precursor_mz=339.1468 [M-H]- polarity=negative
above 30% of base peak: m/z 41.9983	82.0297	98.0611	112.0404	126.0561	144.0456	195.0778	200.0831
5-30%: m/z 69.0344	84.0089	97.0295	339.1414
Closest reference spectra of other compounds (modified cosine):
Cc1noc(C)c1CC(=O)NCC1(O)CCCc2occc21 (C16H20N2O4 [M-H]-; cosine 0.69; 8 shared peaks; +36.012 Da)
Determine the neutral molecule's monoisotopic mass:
340.1535
Possible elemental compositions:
C18H20N4O3 (+1.6 ppm), C10H21F5N4O3 (+2.0 ppm), C18H28O2S2 (+3.0 ppm); 23 CHNOPSFCl formulas within 5 ppm
Assigned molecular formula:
C18H20N4O3
Ion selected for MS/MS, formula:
C18H19N4O3-
Interpreted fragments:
200.0831 C11H10N3O-; 195.0778 C9H11N2O3-; 144.0456 C9H6NO-; 126.0561 C6H8NO2-; 98.0611 C5H8NO-; 84.0089 C3H2NO2-; 82.0297 C4H4NO-; 41.9983 CNO-
Any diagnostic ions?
41.9983 = cyanate
Predicted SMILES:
Cc1noc(C)c1CC(=O)NCC(O)c1ccc(-n2cccn2)cc1
MS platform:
Orbitrap ID-X
Energy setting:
NCE 30
